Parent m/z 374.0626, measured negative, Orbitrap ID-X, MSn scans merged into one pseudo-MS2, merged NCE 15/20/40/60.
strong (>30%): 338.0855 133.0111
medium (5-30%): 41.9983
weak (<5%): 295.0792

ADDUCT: [M+Cl]-
FORMULA: C19H17NO3S
FRAGMENTS: 338.0855 C19H16NO3S-, 133.0111 C8H5S-, 41.9983 CNO-
NEUTRAL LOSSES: ClH (hydrogen chloride) to 338.0855
NAME: propyl 4-[(1-benzothien-3-ylcarbonyl)amino]benzoate
SMILES: C(CC)OC(=O)c1ccc(NC(=O)c2csc3ccccc23)cc1
